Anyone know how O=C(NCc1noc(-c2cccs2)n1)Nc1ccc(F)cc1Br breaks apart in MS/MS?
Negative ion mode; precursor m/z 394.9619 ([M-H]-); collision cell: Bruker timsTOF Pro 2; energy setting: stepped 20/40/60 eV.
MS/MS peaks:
150.9973 100
78.9197 33
394.9623 31
82.9966 25
187.9518 22
351.9553 20
206.0026 7
272.0282 6
180.0225 3
CCS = 181.4
